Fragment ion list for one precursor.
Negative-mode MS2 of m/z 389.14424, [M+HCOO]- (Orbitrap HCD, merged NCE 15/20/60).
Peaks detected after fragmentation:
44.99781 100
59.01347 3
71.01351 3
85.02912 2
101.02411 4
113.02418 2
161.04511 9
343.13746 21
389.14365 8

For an [M+HCOO]- ion, the uncharged species has mass 389.14424 - 44.9982 = 344.1460 Da.
Mass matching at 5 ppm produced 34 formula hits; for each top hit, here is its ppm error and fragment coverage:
C13H16N10O2 +0.8 ppm, 100%
C16H24O8 -3.1 ppm, 100%
C14H23F3O6 +4.0 ppm, 100%
Candidate C16H24O8 preferred (-3.1 ppm, RDBE 5); candidates such as C13H16N10O2 achieve the same coverage only with more heteroatom kinds.
What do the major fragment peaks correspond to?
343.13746 C16H23O8-, loss of formic acid from the adduct (CH2O2)
161.04511 C6H9O5-, loss of C11H16O5
101.02411 C4H5O3-, loss of C13H20O7
59.01347 C2H3O2-, loss of C15H22O8; acetate or sugar cross-ring ion
44.99781 CHO2-, loss of C16H24O8
Identified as COc1ccc(C(OC2OC(CO)C(O)C(O)C2O)C(C)O)cc1 (molecular formula C16H24O8).
What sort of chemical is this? Organooxygen compounds / Carbohydrates and carbohydrate conjugates
